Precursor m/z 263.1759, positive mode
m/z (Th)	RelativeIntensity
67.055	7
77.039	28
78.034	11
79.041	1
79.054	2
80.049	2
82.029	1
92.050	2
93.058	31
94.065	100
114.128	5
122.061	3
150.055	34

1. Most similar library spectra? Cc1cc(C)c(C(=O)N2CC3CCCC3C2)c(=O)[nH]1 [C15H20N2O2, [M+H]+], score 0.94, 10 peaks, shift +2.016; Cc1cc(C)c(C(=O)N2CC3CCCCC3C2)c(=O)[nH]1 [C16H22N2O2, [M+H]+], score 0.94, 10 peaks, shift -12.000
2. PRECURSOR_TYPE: [M+H]+
3. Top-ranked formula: C15H22N2O2
4. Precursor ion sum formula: C15H23N2O2+
5. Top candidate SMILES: C1CCCCCN(C(=O)c2c(C)cc(C)[nH]c2=O)C1
6. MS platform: Bruker timsTOF Pro 2
7. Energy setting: 60 eV
8. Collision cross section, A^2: 160.4
